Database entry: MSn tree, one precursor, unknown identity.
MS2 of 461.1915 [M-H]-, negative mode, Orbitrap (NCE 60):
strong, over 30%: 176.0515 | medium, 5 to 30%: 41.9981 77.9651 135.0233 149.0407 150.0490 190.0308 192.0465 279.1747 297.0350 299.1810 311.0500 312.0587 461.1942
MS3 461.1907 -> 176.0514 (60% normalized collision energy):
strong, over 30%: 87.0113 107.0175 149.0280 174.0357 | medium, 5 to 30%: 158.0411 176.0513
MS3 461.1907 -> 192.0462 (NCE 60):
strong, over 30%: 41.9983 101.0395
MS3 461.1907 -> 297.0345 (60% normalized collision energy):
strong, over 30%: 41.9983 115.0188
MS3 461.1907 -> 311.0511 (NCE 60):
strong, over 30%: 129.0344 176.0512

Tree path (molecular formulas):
C24H30FN2O4S- -(C14H23NO3S)-> C10H7FNO-
C24H30FN2O4S- -(C14H23NO2S)-> C10H7FNO2-
formula	C24H31FN2O4S
smiles	O=C(NS(=O)(=O)N1CCC1)c1cc(C2CC2)c(OCC23CC4CC(CC(C4)C2)C3)cc1F
